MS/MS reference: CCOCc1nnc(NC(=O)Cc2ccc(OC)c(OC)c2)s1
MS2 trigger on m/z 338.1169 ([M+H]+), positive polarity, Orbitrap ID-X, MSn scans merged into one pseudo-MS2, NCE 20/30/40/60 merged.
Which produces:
strong (>30%): 160.0538 151.0753 264.0800
medium (5-30%): 114.0119 107.0491 338.1167 59.9902 59.0491 58.9949 43.0291 75.0011 105.0334 79.0541 292.0751 248.0489 78.0463
